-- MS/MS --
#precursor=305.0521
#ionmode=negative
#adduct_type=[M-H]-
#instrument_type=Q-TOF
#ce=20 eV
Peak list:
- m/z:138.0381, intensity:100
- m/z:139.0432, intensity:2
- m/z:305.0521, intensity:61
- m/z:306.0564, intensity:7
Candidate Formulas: C15H15ClN2OS (0.0 ppm), C12H13ClF2N2O3 (+3.6 ppm), C13H6N8O2 (-6.5 ppm); 72 CHNOPSFCl formulas within 10 ppm
Formula: C15H15ClN2OS
Smiles: Cc1cccc(Cl)c1NC(=O)c1cnc(CC2CC2)s1
